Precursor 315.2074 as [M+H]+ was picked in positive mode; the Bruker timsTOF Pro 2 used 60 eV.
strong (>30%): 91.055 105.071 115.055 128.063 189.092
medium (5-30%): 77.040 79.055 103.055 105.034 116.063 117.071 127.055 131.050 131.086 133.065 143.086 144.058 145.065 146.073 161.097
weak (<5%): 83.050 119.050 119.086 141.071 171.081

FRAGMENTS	189.092 C12H13O2+, 128.063 C10H8+, 115.055 C9H7+, 105.071 C8H9+, 91.055 C7H7+
FORMULA	C19H26N2O2
RDBE	8
SMILES	NC1CC(NC(=O)c2ccc(C3CCOCC3)cc2)C12CCC2
